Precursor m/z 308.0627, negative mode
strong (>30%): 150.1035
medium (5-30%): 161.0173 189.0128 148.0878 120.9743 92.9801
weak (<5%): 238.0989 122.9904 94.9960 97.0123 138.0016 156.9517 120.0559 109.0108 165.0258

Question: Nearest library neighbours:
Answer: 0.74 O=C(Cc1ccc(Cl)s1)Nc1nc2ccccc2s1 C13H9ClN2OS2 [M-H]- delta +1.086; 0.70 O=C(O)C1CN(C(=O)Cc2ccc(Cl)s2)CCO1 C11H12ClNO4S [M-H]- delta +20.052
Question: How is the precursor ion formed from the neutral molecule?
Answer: [M-H]-
Question: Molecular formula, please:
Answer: C14H16ClN3OS
Question: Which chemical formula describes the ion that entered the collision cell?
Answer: C14H15ClN3OS-
Question: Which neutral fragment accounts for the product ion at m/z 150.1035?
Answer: C6H3ClOS
Question: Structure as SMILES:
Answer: O=C(Cc1ccc(Cl)s1)N1CCCCC1c1ncc[nH]1
Question: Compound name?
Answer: 2-(5-chlorothiophen-2-yl)-1-[2-(1H-imidazol-2-yl)piperidin-1-yl]ethan-1-one
Question: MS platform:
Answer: Bruker timsTOF Pro 2
Question: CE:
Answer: 40 eV
Question: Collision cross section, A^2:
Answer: 171.7
